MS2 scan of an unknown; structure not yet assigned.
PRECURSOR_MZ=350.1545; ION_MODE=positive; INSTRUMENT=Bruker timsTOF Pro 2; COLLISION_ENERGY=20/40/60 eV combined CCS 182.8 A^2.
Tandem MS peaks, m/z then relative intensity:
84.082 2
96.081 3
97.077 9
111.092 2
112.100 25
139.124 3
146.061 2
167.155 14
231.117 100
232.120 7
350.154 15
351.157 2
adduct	[M+H]+
neutral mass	349.1460
precursor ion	C17H24N3O3S+
fragments	231.117 C10H19N2O2S+; 167.155 C10H19N2+; 112.100 C6H12N2+
formula	C17H23N3O3S
rdbe	8
groups	tertiary amine, benzene ring, piperazine
smiles	CC(c1nc2ccccc2o1)N1CCN(C2CCS(=O)(=O)C2)CC1
